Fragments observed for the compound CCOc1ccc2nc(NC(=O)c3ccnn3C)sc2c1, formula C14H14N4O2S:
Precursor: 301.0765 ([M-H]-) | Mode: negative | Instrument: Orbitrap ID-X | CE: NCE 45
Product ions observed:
1) 57.9751 / 2
2) 120.9984 / 5 <C6H3NS->
3) 148.9932 / 9
4) 162.9963 / 14 <C7H3N2OS->
5) 190.9912 / 3 <C8H3N2O2S->
6) 272.0363 / 100 <C12H8N4O2S->
